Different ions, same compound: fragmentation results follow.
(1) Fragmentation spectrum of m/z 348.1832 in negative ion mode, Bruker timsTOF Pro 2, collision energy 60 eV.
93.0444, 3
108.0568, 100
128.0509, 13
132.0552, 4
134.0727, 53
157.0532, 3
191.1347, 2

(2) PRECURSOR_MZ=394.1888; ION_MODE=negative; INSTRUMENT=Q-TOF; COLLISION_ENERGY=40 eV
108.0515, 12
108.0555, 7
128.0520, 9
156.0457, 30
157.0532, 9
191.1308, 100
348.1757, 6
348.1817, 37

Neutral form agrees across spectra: 349.1905 from 348.1832 as [M-H]-, 349.1906 from 394.1888 as [M+HCOO]-.
What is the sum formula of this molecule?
C20H23N5O
Annotate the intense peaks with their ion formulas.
from the [M+HCOO]- precursor, 191.1308 C10H15N4-; 156.0457 C10H6NO-; 128.0520 C9H6N-
Enter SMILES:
Cc1ccc(NC2CCN(C(=O)Cc3c[nH]c4ccccc34)CC2)nn1
